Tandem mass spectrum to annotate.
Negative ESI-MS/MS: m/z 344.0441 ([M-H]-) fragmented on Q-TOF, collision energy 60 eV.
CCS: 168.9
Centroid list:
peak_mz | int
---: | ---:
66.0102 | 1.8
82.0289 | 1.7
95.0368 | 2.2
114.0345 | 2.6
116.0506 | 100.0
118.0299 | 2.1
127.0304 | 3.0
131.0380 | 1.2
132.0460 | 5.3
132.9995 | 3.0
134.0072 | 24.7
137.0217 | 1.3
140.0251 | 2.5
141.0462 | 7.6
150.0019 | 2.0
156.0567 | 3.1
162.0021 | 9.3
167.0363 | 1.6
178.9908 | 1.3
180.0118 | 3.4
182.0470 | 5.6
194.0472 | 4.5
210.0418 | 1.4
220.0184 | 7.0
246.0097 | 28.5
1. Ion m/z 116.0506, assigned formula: C8H6N-
2. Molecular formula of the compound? C12H10F3N5O2S
3. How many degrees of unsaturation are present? 9
4. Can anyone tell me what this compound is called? 5-cyano-2-methyl-N-[1-(2,2,2-trifluoroethyl)-1H-1,2,4-triazol-3-yl]benzene-1-sulfonamide
5. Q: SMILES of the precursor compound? Cc1ccc(C#N)cc1S(=O)(=O)Nc1ncn(CC(F)(F)F)n1
